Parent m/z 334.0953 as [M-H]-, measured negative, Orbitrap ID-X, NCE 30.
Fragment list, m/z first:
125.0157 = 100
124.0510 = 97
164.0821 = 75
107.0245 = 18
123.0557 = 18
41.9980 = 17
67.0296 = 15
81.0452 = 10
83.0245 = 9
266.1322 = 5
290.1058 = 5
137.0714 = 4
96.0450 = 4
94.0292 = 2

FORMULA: C16H18ClN3O3
SMILES: CC(C)(Cc1ccccc1Cl)NC(=O)Cn1ccc(C(=O)O)n1
